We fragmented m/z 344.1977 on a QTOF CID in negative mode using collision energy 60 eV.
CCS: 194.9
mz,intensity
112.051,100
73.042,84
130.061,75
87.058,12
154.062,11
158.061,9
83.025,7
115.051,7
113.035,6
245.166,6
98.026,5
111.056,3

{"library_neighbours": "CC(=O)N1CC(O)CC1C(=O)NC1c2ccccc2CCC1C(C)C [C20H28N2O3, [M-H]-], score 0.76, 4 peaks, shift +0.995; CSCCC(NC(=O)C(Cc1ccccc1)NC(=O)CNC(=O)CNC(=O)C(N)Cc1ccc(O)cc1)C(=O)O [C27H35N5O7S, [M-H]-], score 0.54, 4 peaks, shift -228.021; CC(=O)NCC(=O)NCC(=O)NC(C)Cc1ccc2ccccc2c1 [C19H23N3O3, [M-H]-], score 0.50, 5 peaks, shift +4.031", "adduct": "[M-H]-", "formula": "C19H27N3O3", "fragments": "130.061 C4H8N3O2-, 112.051 C4H6N3O-, 73.042 C2H5N2O-", "rdbe": "8", "smiles": "CC(=O)NCC(=O)NCC(=O)NC1CC(C)(C)CCc2ccccc21", "name": "N-[({7,7-dimethyl-6,7,8,9-tetrahydro-5H-benzo[7]annulen-5-yl}carbamoyl)methyl]-2-acetamidoacetamide"}
